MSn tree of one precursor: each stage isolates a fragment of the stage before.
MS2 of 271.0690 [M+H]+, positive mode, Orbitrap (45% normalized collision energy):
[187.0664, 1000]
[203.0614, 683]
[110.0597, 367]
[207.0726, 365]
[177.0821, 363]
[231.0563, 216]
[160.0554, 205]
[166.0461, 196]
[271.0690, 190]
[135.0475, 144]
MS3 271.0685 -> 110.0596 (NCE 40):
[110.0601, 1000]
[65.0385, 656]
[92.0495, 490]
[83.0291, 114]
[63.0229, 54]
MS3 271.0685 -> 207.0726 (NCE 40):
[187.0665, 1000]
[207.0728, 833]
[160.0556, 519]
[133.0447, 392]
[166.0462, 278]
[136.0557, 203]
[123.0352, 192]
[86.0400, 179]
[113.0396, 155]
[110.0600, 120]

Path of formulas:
C12H10F3N2O2+ -(CHFO2)-> C11H9F2N2+
- Give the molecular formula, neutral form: C12H9F3N2O2
- What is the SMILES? Cc1nn(-c2cccc(F)c2)c(C(F)F)c1C(=O)O
